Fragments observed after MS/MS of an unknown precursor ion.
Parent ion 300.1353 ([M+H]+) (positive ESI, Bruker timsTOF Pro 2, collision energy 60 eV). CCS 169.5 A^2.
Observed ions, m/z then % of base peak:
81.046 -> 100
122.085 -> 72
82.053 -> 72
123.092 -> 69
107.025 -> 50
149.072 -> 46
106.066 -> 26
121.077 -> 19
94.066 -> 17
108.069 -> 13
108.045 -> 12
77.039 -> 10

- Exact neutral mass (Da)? 299.1270
- Which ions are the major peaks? 123.092 C7H11N2+, 122.085 C7H10N2+, 107.025 C5H3N2O+, 82.053 C4H6N2+, 81.046 C4H5N2+
- If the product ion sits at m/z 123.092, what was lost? C9H7NO3
- Elemental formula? C16H17N3O3
- Structural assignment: O=C(O)Cc1ccc(NC(=O)c2cnc3n2CCCC3)cc1
